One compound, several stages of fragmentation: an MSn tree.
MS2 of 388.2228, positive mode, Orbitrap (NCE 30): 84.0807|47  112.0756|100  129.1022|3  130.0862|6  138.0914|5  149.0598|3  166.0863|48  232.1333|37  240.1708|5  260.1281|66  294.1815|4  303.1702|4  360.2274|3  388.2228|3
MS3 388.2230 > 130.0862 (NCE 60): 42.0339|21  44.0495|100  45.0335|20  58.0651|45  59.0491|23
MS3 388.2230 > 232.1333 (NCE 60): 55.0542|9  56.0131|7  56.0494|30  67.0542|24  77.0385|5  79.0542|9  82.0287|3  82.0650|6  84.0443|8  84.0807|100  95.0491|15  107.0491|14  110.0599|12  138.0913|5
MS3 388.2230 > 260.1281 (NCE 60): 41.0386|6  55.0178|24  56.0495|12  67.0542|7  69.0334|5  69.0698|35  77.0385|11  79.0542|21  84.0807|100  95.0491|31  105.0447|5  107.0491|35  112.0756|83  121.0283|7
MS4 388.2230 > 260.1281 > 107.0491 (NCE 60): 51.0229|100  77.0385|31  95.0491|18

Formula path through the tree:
C21H30N3O4+ -(C15H18N2O2)-> C6H12NO2+
C21H30N3O4+ -(C7H12N2O2)-> C14H18NO2+
C21H30N3O4+ -(C6H12N2O)-> C15H18NO3+ -(C8H11NO2)-> C7H7O+
ADDUCT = [M+H]+
FORMULA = C21H29N3O4
SMILES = CC1(C)C(=O)NCCN1C(=O)C1CCCN(C(=O)CCOc2ccccc2)C1
